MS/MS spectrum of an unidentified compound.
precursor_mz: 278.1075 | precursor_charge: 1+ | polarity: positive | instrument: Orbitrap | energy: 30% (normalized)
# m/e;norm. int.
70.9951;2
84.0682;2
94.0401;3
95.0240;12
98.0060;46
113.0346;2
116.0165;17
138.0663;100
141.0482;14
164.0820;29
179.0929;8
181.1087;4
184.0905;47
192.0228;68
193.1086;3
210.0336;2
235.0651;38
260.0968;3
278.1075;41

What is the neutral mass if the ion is [M+H]+? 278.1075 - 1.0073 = 277.1002 Da.
Against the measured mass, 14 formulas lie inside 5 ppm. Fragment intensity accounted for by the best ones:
C12H15N5OS +1.8 ppm, 99%
C9H16FN5O2S -2.3 ppm, 72%
C11H17ClFN3O2 +3.2 ppm, 72%
C10H20N3O2PS -4.2 ppm, 69%
C11H20ClN3OS -4.8 ppm, 61%
Highest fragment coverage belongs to C12H15N5OS, which deviates by +1.8 ppm and has RDBE 8.
Fragment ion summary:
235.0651 C10H11N4OS+, loss of C2H5N
184.0905 C8H14N3S+, loss of C4H2N2O
181.1087 C8H13N4O+, loss of C4H3NS
179.0929 C8H11N4O+, loss of C4H5NS
164.0820 C8H10N3O+, loss of C4H6N2S
141.0482 C6H9N2S+, loss of C6H7N3O
138.0663 C6H8N3O+, loss of C6H8N2S
98.0060 C4H4NS+, loss of C8H12N4O
95.0240 C4H3N2O+, loss of C8H13N3S
Assign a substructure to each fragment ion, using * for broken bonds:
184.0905 *N1CCN(Cc2cscn2)CC1
181.1087 *N1CCN(C(=O)c2ccn[nH]2)CC1
179.0929 *N1CCN(C(=O)c2ccn[nH]2)CC1
164.0820 *CCN(CC*)C(=O)c1ccn[nH]1
This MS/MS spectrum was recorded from O=C(c1ccn[nH]1)N1CCN(Cc2cscn2)CC1, which has the formula C12H15N5OS.
